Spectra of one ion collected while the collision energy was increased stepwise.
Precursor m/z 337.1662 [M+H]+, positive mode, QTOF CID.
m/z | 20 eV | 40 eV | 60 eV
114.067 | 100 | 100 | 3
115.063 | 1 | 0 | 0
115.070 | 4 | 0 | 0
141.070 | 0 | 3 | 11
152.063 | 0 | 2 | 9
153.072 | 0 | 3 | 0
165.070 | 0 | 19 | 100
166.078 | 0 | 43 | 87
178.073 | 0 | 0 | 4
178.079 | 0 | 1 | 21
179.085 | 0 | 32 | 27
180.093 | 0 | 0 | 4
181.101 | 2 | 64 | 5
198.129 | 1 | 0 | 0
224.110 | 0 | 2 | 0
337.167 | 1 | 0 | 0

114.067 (C4H8N3O+) dominates at low energy and 165.070 (C13H9+) at high energy.
Which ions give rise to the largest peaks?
181.101 C14H13+, 179.085 C14H11+, 178.079 C14H10+, 166.078 C13H10+, 165.070 C13H9+, 114.067 C4H8N3O+
Which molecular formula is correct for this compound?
C19H20N4O2
Tentative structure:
Cc1nc(CNC(=O)NCCc2cccc(-c3ccccc3)c2)no1
